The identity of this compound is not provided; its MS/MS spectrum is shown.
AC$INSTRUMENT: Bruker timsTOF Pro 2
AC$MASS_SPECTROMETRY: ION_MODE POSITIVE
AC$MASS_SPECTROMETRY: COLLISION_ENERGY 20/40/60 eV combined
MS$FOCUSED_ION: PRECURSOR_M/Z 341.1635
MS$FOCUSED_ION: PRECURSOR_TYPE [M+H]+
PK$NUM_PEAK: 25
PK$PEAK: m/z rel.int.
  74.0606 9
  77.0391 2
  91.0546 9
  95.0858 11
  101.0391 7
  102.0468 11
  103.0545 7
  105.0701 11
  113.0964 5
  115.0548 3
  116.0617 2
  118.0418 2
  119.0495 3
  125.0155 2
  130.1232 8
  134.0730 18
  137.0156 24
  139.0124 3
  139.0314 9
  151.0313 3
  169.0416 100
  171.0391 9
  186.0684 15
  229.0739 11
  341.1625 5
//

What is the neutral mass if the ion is [M+H]+? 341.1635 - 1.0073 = 340.1562 Da.
formula_candidates=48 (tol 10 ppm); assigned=C17H25ClN2O3; error=+2.5 ppm; rdbe=6
Interpreting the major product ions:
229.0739 C10H14ClN2O2+, loss of C7H12O
186.0684 C9H13ClNO+, loss of C8H13NO2
169.0416 C9H10ClO+, loss of C8H16N2O2
139.0314 C8H8Cl+, loss of C9H18N2O3
137.0156 C8H6Cl+, loss of C9H20N2O3
105.0701 C8H9+, loss of C9H17ClN2O3
102.0468 C8H6+, loss of C9H20ClN2O3
95.0858 C7H11+, loss of C10H15ClN2O3
74.0606 C3H8NO+, loss of C14H18ClNO2
Likely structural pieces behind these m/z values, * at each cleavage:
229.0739 *NC(=O)NC(COC)c1ccc(Cl)cc1
186.0684 *NC(COC)c1ccc(Cl)cc1
169.0416 *C(COC)c1ccc(Cl)cc1
139.0314 *CC(*)c1ccc(Cl)cc1
The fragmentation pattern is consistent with COCC(NC(=O)NC1CCOC(C)(C)C1)c1ccc(Cl)cc1, formula C17H25ClN2O3.
